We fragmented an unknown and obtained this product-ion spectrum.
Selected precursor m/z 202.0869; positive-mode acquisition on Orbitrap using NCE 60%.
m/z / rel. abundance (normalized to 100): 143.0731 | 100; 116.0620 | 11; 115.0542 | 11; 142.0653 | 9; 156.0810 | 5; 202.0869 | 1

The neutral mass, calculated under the [M+H]+ assumption, is 202.0869 - 1.0073 = 201.0796 Da.
A 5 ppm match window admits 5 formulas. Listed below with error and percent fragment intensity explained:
C5H11N7S -0.2 ppm, 0%
C7H14F3NS -1.4 ppm, 0%
C4H13ClFN5O +1.8 ppm, 0%
C9H12FNO3 -2.5 ppm, 0%
C12H11NO2 +3.2 ppm, 100%
The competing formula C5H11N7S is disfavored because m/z 143.0731, explained by C12H11NO2 as C10H9N+, is not a subformula ion of it.
Note: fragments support C12H11NO2 best. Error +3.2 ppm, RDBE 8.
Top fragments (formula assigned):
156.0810 C11H10N+, loss of formic acid (or H2O + CO) (CH2O2)
143.0731 C10H9N+, loss of C2H3O2
142.0653 C10H8N+, loss of acetic acid (C2H4O2)
With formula C12H11NO2, the structure that explains the spectrum is O=C(O)CCc1cncc2ccccc12.
